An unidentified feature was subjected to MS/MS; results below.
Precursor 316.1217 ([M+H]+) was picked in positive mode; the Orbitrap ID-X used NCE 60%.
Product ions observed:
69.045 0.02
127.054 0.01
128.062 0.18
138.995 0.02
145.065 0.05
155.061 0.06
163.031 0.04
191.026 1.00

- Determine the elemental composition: C17H18ClN3O
- Structure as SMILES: c1ccc(-c2ccc(CNCCCn3ccnc3)o2)cc1Cl
